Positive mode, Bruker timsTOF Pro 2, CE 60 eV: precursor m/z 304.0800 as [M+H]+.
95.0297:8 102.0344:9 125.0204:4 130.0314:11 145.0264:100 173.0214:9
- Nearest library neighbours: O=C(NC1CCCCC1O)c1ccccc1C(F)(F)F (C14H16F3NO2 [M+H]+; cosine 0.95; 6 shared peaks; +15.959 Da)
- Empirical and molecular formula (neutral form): C13H12F3NO4
- Major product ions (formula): 173.0214 C8H4F3O+, 145.0264 C7H4F3+
- Structure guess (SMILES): O=C(O)C1CN(C(=O)c2ccccc2C(F)(F)F)CCO1
- Library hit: 4-[2-(trifluoromethyl)benzoyl]morpholine-2-carboxylic acid
